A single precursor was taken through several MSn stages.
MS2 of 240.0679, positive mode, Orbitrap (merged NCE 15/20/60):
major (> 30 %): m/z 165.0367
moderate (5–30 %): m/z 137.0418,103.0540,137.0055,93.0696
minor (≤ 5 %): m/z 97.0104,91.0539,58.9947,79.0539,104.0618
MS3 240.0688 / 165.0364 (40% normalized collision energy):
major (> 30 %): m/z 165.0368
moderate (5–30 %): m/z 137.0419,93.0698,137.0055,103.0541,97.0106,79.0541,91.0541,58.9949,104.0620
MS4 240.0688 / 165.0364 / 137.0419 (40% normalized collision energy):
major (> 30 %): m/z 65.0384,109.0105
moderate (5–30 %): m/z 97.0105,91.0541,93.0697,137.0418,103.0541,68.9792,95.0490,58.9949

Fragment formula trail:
C11H14NO3S+, minus C2H5NO2 gives C9H9OS+, minus CO gives C8H9S+
Precursor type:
[M+H]+
Predicted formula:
C11H13NO3S
Proposed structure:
N(CC(=O)O)C(=O)c1cc2c(s1)CCCC2
Which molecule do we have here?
2-(4,5,6,7-tetrahydro-1-benzothiophen-2-ylformamido)acetic acid
